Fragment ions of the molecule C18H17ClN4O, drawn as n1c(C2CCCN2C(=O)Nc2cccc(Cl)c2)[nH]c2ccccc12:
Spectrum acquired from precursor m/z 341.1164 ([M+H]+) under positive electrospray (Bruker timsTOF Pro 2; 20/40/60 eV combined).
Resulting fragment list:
70.065|0.091 <C4H8N+>
92.050|0.026 <C6H6N+>
119.061|1.000 <C7H7N2+>
132.069|0.024 <C8H8N2+>
156.069|0.075 <C10H8N2+>
158.084|0.047 <C10H10N2+>
169.076|0.024 <C11H9N2+>
171.092|0.129 <C11H11N2+>
188.119|0.550 <C11H14N3+>
214.098|0.060 <C12H12N3O+>
341.116|0.032 <C18H18ClN4O+>
CCS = 185.9
